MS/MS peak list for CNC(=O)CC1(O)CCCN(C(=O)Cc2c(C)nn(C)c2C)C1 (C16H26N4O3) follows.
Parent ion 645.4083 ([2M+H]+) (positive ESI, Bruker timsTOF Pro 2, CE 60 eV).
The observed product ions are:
[82.065, 16]|[96.081, 23]|[123.092, 100]|[151.088, 13]|[154.123, 26]|[155.119, 82]|[155.128, 16]|[169.098, 10]|[173.128, 15]|[174.125, 11]|[201.138, 12]|[274.155, 8]|[323.206, 23].
Ion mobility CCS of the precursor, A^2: 251.0
